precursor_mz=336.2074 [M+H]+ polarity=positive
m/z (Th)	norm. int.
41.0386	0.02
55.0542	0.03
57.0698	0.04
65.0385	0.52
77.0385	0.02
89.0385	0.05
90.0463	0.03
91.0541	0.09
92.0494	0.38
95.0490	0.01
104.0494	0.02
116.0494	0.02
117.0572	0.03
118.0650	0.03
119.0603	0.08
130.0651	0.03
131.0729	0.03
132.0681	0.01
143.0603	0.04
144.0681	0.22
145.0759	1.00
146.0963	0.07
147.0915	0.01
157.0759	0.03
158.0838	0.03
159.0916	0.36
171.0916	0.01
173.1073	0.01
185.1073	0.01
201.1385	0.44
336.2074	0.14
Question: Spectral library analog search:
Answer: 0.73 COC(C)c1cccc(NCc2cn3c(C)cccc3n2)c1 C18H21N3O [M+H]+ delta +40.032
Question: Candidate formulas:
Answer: C21H25N3O (+1.1 ppm), C11H23F2N9O (+2.3 ppm), C19H30NO2P (-3.9 ppm), C16H25F4N3 (+5.0 ppm); 11 CHNOPSFCl formulas within 5 ppm
Question: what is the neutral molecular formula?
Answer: C21H25N3O
Question: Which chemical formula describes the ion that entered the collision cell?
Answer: C21H26N3O+
Question: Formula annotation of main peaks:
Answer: 201.1385 C13H17N2+; 159.0916 C10H11N2+; 145.0759 C9H9N2+; 144.0681 C9H8N2+; 91.0541 C7H7+
Question: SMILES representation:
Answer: CC(C)Cn1c(C(C)NC(=O)Cc2ccccc2)nc2ccccc21
Question: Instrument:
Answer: Orbitrap ID-X, MSn scans merged into one pseudo-MS2
Question: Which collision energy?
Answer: merged NCE 20/40/45/60
